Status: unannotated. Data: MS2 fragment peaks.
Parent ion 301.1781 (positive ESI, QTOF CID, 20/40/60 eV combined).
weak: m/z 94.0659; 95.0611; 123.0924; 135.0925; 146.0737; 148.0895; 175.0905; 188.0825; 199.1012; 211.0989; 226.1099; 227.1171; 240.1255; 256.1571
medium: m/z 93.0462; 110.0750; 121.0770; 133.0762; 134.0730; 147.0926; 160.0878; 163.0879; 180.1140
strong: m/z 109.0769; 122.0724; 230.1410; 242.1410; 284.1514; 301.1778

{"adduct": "[M+H]+", "neutral_mass": "300.1699", "precursor_ion": "C15H21N6O+", "fragments": "284.1514 C15H18N5O+; 242.1410 C13H16N5+; 230.1410 C12H16N5+; 180.1140 C9H14N3O+; 122.0724 C6H8N3+; 121.0770 C7H9N2+; 109.0769 C6H9N2+; 93.0462 C5H5N2+", "neutral_losses": "H3N (ammonia) to 284.1514", "formula": "C15H20N6O", "smiles": "Cc1cnc(N2CC(C(N)=O)C(c3cnn(C)c3C)C2)nc1"}
